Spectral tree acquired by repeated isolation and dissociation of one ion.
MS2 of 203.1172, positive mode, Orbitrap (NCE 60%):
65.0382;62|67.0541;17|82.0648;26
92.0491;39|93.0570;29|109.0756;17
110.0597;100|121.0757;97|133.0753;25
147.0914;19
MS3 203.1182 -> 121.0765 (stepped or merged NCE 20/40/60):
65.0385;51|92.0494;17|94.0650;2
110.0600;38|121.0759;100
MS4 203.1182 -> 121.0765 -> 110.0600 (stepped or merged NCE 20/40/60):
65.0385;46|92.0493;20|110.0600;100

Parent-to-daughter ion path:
C12H15N2O+ -(C5H6O)-> C7H9N2+
ADDUCT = [M+H-H2O]+
FORMULA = C12H16N2O2
SMILES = Cc1ccc(N2CCC(C(=O)O)CC2)nc1
NAME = 1-(5-methylpyridin-2-yl)piperidine-4-carboxylic acid
